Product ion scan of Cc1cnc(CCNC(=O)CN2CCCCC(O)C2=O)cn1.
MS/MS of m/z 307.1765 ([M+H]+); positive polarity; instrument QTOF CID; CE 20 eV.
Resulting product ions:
307.177:11 (C15H23N4O3+)
289.167:8 (C15H21N4O2+)
170.082:100 (C8H12NO3+)
169.098:2 (C8H13N2O2+)
142.087:34 (C7H12NO2+)
114.092:8 (C6H12NO+)
